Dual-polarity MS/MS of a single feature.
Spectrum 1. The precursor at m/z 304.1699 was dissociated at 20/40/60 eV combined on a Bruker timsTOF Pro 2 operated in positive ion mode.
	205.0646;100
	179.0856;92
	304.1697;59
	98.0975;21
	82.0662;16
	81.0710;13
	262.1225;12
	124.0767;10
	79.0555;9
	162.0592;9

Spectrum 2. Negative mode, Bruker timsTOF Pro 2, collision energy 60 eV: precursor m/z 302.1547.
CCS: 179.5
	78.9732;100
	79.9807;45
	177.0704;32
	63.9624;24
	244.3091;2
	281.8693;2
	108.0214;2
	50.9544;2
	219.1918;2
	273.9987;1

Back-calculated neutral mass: 303.1626 from 304.1699 as [M+H]+, 303.1620 from 302.1547 as [M-H]-.
- Neutral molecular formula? C13H25N3O3S
- Product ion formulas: from the [M+H]+ precursor, 205.0646 C7H13N2O3S+, 179.0856 C6H15N2O2S+, 98.0975 C6H12N+, 82.0662 C5H8N+, 81.0710 C6H9+
- Give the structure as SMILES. C=CCC(CC)NC(=O)N1CCC(CS(N)(=O)=O)CC1
- Give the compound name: N-(hex-5-en-3-yl)-4-(sulfamoylmethyl)piperidine-1-carboxamide
